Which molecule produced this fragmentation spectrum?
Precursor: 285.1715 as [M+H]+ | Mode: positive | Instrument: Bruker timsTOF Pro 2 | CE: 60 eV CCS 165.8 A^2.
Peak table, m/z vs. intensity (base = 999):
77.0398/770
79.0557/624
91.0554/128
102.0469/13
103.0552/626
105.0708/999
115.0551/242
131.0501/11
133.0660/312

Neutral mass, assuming [M+H]+: 285.1715 - 1.0073 = 284.1642 Da.
10 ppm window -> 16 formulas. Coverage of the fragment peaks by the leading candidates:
C16H20N4O +1.8 ppm, 100%
C13H21FN4O2 -2.2 ppm, 93%
C14H25N2O2P -4.0 ppm, 93%
C9H17FN10 +7.2 ppm, 100%
Candidates C16H20N4O and C9H17FN10 share identical fragment coverage; final call C16H20N4O (+1.8 ppm, RDBE 9).
Taking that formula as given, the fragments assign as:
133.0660 C9H9O+, loss of C7H12N4
105.0708 C8H9+, loss of C8H12N4O
103.0552 C8H7+, loss of C8H14N4O
79.0557 C6H7+, loss of C10H14N4O
77.0398 C6H5+, loss of C10H16N4O; phenyl
Pieces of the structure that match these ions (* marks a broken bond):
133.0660 *C(=O)c1ccccc1CC
105.0708 *c1ccccc1CC
103.0552 *c1ccccc1CC
79.0557 *c1ccccc1*
Match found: C16H20N4O / CCc1ccccc1C(=O)N1CCC(n2ccnn2)CC1
